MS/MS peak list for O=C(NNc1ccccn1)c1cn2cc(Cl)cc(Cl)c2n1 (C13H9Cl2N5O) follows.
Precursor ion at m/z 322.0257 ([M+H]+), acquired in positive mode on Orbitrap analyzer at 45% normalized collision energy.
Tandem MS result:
+++ above 30% of base peak: m/z 230.9724 / 186.9825
++ 5-30%: m/z 304.0153 / 93.0446
+ below 5%: m/z 304.9992 / 211.9778
